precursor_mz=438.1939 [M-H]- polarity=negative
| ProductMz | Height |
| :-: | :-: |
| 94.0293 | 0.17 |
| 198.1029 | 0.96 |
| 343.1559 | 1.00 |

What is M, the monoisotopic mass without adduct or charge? 439.2008. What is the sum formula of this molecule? C26H25N5O2. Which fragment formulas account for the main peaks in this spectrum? 343.1559 C21H19N4O-; 198.1029 C12H12N3-; 94.0293 C5H4NO-. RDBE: 17. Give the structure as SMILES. O=C(Nc1cc(C2CC2)nn1-c1ccccc1)NC(Cn1ccccc1=O)c1ccccc1. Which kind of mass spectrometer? Orbitrap ID-X. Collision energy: NCE 15.
